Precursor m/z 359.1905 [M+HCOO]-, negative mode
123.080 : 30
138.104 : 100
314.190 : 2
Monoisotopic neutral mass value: 314.1918. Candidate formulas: C10H22N10O2 (-1.3 ppm), C15H24F2N4O (+1.5 ppm), C14H26N4O4 (-9.9 ppm); 17 CHNOPSFCl formulas within 10 ppm. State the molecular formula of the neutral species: C15H24F2N4O. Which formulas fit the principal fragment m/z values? 138.104 C7H12N3-. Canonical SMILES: CC(C)c1nn(C)cc1NC(=O)NCCC1CCC(F)(F)C1. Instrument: Bruker timsTOF Pro 2. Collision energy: 40 eV. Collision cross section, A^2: 191.1.
